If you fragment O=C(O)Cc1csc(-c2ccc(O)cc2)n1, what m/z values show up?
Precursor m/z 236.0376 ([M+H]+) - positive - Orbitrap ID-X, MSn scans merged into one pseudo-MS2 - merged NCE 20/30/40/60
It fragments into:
190.032 100 C10H8NOS+
70.995 84
44.979 41
120.044 29
236.037 23 C11H10NO3S+
163.021 9
65.038 8 C5H5+
91.054 3
102.046 2
